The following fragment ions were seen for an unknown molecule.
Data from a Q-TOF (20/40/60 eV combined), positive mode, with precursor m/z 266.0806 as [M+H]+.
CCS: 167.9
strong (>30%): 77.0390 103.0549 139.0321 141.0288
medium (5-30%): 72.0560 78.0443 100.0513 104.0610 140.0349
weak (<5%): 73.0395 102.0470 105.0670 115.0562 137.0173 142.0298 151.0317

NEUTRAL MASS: 265.0730
FORMULA: C11H12ClN5O
RDBE: 8
GROUPS: amide, benzene ring, aryl chloride
SMILES: CC(NC(=O)Cn1cnnn1)c1cccc(Cl)c1
